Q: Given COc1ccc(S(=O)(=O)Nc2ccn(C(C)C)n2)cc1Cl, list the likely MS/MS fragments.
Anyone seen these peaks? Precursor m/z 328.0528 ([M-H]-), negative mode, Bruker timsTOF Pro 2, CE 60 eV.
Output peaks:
63.961(3)
81.034(18)
81.038(2)
109.077(4)
109.079(3)
111.001(50)
120.043(3)
125.987(100)
140.999(3)
141.983(38)
150.995(7)
151.991(92)
179.001(28)
205.003(9)
206.008(5)
206.011(3)
206.015(12)
CCS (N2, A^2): 176.2
